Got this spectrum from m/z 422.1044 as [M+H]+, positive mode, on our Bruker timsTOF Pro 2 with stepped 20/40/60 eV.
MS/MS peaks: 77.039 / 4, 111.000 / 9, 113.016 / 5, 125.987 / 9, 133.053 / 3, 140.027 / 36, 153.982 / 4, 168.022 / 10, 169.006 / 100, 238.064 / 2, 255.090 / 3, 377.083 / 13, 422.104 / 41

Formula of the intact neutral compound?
C20H21Cl2N3O3
Annotated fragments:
377.083 C19H19Cl2N2O2+; 255.090 C12H16ClN2O2+; 169.006 C8H6ClO2+; 168.022 C8H7ClNO+; 140.027 C7H7ClN+; 113.016 C6H6Cl+; 111.000 C6H4Cl+; 77.039 C6H5+
Losses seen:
CH3NO (formamide (or NH3 + CO)) to 377.083
Notable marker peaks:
77.039 = phenyl
Moieties:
amide, methoxy, tertiary amine, benzene ring, piperazine, aryl chloride
Proper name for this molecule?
2-[4-(5-chloro-2-methoxybenzoyl)piperazin-1-yl]-2-(4-chlorophenyl)acetamide
Top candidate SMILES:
C1CN(C(=O)c2cc(Cl)ccc2OC)CCN1C(C(N)=O)c1ccc(Cl)cc1
